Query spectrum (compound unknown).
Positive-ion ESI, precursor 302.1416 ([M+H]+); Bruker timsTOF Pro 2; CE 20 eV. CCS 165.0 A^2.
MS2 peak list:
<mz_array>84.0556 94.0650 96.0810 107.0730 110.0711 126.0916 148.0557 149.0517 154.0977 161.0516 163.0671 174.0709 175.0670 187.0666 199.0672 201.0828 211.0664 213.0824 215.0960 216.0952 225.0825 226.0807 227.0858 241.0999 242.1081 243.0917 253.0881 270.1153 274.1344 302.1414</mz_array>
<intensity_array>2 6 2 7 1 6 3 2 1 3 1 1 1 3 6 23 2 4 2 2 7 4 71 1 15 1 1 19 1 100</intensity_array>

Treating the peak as [M+H]+ leaves a neutral of 302.1416 - 1.0073 = 301.1343 Da.
The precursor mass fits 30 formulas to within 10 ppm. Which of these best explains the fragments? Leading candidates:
C15H16FN5O +1.4 ppm, 96%
C8H24N5O3PS +1.9 ppm, 89%
C10H19N7O2S +7.4 ppm, 81%
Preferred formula C15H16FN5O -- +1.4 ppm, RDBE 10, strongest fragment support.
Proposed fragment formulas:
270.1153 C14H13FN5+, loss of methanol (CH4O)
201.0828 C12H10FN2+, loss of C3H7N3O
199.0672 C12H8FN2+, loss of C3H9N3O
187.0666 C11H8FN2+, loss of C4H9N3O
148.0557 C9H7FN+, loss of C6H10N4O
Here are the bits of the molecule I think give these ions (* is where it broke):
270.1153 *C1CN(c2ccc(F)cc2C#N)CC1c1cn(C)nn1
187.0666 *C1CN(c2ccc(F)cc2C#N)CC1*
Confirmed: COC1CN(c2ccc(F)cc2C#N)CC1c1cn(C)nn1 (C15H16FN5O).
